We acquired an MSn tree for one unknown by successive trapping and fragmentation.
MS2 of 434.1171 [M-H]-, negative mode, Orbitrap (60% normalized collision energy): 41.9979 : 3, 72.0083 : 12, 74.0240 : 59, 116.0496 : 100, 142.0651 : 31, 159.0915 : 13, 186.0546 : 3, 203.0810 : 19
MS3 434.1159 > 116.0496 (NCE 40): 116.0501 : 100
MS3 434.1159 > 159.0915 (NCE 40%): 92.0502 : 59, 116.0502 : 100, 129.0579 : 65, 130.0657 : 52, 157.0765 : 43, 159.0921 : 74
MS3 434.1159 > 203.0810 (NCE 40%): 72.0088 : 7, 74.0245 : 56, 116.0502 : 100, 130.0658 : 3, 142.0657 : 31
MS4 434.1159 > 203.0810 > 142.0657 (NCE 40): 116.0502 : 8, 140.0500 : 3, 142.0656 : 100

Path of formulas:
C23H20N3O4S- -(C15H14N2O4S)-> C8H6N-
C23H20N3O4S- -(C13H9NO4S)-> C10H11N2-
C23H20N3O4S- -(C12H9NO2S)-> C11H11N2O2- -(CH3NO2)-> C10H8N-
- what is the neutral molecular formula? C23H21N3O4S
- In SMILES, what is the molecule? COc1cccc(-c2nc(CC(=O)NC(Cc3c[nH]c4ccccc34)C(=O)O)cs2)c1
